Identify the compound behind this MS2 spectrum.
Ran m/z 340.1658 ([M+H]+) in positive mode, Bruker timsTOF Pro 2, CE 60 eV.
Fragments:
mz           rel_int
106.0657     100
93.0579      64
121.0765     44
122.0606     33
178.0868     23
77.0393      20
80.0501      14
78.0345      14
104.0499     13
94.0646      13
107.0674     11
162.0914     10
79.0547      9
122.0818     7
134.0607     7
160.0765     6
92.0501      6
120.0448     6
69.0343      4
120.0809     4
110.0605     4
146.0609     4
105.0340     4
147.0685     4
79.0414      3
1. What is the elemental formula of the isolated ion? C19H22N3O3+
2. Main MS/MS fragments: 121.0765 C7H9N2+; 106.0657 C7H8N+; 93.0579 C6H7N+
3. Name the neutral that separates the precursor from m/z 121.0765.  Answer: C12H13NO3
4. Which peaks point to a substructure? 77.0393 = phenyl
5. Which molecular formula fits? C19H21N3O3
6. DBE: 11
7. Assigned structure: CC(NC(=O)COc1cccc(N2CCCC2=O)c1)c1ccncc1
